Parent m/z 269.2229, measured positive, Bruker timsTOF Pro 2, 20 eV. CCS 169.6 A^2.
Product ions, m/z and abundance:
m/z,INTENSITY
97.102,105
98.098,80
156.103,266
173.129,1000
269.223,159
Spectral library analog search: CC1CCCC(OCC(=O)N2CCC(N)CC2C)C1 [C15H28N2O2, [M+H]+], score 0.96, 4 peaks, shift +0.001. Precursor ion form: [M+H]+. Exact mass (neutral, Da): 268.2151. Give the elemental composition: C15H28N2O2. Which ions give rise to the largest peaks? 173.129 C8H17N2O2+; 156.103 C8H14NO2+; 97.102 C7H13+. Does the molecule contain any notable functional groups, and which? amide; primary amine; piperidine. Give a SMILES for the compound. CC1CCCCC1OCC(=O)N1CCC(N)CC1C.
